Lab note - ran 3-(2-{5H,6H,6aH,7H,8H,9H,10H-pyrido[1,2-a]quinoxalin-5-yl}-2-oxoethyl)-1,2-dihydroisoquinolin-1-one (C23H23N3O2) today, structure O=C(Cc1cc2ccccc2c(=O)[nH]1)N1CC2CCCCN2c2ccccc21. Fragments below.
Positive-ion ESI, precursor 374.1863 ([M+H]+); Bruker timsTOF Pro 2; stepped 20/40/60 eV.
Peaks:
103.0551	10	C8H7+
130.0658	6	C9H8N+
131.0509	30	C9H7O+
132.0678	20	C8H8N2+
133.0758	4	C8H9N2+
158.0611	97	C10H8NO+
186.0560	6	C11H8NO2+
187.1238	13	C12H15N2+
188.1316	14	C12H16N2+
189.1397	100	C12H17N2+
215.1188	20	C13H15N2O+
374.1870	85	C23H24N3O2+
